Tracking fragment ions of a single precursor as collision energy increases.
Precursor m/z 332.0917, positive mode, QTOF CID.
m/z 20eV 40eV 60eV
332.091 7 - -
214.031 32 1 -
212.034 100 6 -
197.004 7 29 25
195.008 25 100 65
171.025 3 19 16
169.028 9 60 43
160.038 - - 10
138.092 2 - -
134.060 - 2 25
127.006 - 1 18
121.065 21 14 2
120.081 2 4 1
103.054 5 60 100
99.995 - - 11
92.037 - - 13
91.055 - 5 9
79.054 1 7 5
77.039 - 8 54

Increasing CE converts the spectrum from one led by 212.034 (C7H7ClN5O+) to one led by 103.054 (C8H7+).
ADDUCT	[M+H]+
FORMULA	C15H14ClN5O2
SMILES	O=C(Nc1nc2ccc(Cl)cn2n1)NC(CO)c1ccccc1
